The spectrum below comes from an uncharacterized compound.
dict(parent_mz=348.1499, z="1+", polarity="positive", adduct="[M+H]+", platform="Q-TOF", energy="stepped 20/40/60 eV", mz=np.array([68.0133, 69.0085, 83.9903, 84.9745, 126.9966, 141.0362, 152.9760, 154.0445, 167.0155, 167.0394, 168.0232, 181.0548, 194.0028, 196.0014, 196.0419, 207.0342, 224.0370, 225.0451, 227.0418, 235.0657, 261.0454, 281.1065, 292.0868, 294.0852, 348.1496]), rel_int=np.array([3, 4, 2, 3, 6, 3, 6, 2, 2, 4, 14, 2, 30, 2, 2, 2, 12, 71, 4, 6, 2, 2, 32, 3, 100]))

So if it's [M+H]+, the molecule itself is 348.1499 - 1.0073 = 347.1426 Da.
Of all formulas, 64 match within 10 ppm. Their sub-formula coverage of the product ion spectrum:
C16H21N5O2S +3.0 ppm, 98%
C15H23ClFN3O3 +4.1 ppm, 93%
C14H23FN3O4P +4.6 ppm, 88%
C11H22ClN9S +5.4 ppm, 96%
Same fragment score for C16H21N5O2S and C11H22ClN9S; reported formula C16H21N5O2S (error +3.0 ppm, RDBE 9).
Sub-formulas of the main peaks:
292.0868 C12H14N5O2S+, loss of butene (C4H8)
235.0657 C10H11N4OS+, loss of C6H11NO
227.0418 C11H7N4S+, loss of C5H15NO2
Structure: Cc1nc(SCCCC#N)c2c(=O)n(C)c(=O)n(CC(C)C)c2n1 (C16H21N5O2S).
